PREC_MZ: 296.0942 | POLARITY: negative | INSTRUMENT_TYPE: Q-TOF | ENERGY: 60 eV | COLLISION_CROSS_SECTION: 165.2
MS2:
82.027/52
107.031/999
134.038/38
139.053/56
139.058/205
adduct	[M-H]-
candidate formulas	C14H16FNO5 (+0.8 ppm), C10H21ClN3O3P (+1.9 ppm), C17H15NO4 (+4.6 ppm); 34 CHNOPSFCl formulas within 10 ppm
formula	C14H16FNO5
precursor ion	C14H15FNO5-
fragments	139.058 C8H8FO-, 107.031 C7H4F-
smiles	COCc1cc(C(=O)N2CCOC(C(=O)O)C2)ccc1F
